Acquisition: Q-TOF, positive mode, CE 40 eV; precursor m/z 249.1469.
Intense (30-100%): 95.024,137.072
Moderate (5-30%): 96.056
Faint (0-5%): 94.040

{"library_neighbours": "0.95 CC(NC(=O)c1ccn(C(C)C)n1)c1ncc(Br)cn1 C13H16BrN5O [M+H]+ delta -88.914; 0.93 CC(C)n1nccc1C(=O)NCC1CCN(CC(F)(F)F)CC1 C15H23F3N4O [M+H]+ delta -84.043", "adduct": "[M+H]+", "neutral_mass": "248.1386", "candidate_formulas": "C10H21ClN4O (-3.1 ppm), C11H16N6O (+4.3 ppm), C15H20O3 (-6.5 ppm), C16H18F2 (+7.9 ppm), C8H20N6OS (-9.3 ppm); 12 CHNOPSFCl formulas within 10 ppm", "formula": "C11H16N6O", "precursor_ion": "C11H17N6O+", "fragments": "137.072 C7H9N2O+, 96.056 C4H6N3+, 95.024 C4H3N2O+", "rdbe": "7", "smiles": "CC(NC(=O)c1ccn(C(C)C)n1)c1nc[nH]n1"}
